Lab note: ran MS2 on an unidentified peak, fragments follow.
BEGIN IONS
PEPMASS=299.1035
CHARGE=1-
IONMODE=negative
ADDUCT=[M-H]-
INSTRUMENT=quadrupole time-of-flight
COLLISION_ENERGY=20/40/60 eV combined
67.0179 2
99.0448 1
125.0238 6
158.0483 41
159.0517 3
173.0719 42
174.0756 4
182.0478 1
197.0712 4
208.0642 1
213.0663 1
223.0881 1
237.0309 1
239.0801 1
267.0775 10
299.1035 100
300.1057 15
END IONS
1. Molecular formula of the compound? C16H16N2O4
2. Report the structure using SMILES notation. COC(=O)C1CC1C(=O)Nc1cccc2c(=O)n(C)ccc12
